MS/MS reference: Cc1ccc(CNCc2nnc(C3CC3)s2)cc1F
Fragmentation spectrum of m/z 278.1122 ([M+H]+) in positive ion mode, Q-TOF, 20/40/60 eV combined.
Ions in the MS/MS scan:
(77.040,8), (97.046,2), (103.055,11), (123.061,100), (127.033,38), (152.088,12), (278.113,4)
